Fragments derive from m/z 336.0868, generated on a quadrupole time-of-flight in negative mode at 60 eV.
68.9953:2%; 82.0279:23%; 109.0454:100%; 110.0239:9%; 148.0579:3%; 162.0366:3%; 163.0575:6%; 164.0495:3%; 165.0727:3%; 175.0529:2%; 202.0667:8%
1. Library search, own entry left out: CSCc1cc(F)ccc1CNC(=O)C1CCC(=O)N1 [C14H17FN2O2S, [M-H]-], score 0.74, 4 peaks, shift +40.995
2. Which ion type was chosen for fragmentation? [M+HCOO]-
3. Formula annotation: C13H13F4NO2
4. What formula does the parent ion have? C14H14F4NO4-
5. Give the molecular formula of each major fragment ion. 110.0239 C5H4NO2-, 109.0454 C7H6F-, 82.0279 C4H4NO-
6. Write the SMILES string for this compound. Cc1ccc(F)cc1C(=O)N1CCC(O)(C(F)(F)F)C1
